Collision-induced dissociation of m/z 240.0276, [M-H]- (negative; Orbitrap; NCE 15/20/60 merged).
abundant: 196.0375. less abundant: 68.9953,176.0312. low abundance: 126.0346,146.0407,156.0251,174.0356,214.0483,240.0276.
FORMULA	C11H6F3NO2
FRAGMENTS	196.0375 C10H5F3N-, 176.0312 C10H4F2N-, 156.0251 C10H3FN-, 126.0346 C9H4N-, 68.9953 CF3-
NAME	4-(trifluoromethyl)quinoline-3-carboxylic Acid
SMILES	O=C(O)c1cnc2ccccc2c1C(F)(F)F
